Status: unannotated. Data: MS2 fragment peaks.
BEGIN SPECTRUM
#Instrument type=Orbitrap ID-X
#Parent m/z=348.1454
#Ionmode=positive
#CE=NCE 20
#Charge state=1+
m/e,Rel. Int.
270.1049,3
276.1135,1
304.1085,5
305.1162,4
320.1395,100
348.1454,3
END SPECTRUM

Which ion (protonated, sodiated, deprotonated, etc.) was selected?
[M+H]+
Neutral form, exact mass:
347.1382
The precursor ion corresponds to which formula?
C19H18N5O2+
Predicted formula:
C19H17N5O2
Anyone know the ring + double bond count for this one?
14
Notes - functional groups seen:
methoxy; benzene ring; pyridine
Candidate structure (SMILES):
COc1cc2ncc(-c3nnnn3-c3ccccc3)c(C)c2cc1OC
